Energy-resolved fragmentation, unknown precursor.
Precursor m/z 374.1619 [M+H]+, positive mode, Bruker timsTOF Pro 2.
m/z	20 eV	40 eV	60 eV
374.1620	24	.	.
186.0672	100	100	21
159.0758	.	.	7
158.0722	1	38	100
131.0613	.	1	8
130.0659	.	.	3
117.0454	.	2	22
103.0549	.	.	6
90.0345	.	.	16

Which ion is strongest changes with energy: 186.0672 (C10H8N3O+) at the low end, 158.0722 (C9H8N3+) at the high end.
{"fragments": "186.0672 C10H8N3O+; 158.0722 C9H8N3+; 90.0345 C6H4N+", "formula": "C21H19N5O2", "smiles": "Cc1nnc(-c2ccc(C(=O)N3CCC4(C3)C(=O)Nc3ccccc34)cc2)[nH]1"}
